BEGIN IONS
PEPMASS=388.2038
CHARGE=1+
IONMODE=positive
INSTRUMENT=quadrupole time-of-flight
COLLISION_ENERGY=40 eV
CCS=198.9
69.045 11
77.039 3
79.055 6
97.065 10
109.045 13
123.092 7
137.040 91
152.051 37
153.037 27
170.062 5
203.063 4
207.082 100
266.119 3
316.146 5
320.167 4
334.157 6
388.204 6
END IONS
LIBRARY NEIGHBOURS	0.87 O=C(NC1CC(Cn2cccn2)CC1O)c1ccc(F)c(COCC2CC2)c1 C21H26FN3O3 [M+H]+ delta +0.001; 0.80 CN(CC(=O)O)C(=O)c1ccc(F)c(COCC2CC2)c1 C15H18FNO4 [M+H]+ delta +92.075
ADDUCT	[M+H]+
NEUTRAL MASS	387.1958
CANDIDATE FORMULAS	C15H34ClN3O4S (+1.7 ppm), C21H26FN3O3 (+1.8 ppm), C13H33N5O4S2 (-2.3 ppm), C16H26F5N3O2 (+5.2 ppm); 73 CHNOPSFCl formulas within 10 ppm
FORMULA	C21H26FN3O3
FRAGMENTS	207.082 C12H12FO2+, 152.051 C8H7FNO+, 137.040 C8H6FO+, 109.045 C7H6F+, 69.045 C3H5N2+
GROUPS	amide; alcohol; benzene ring; imidazole; aryl fluoride
SMILES	O=C(NC1CC(Cn2ccnc2)CC1O)c1ccc(F)c(COCC2CC2)c1
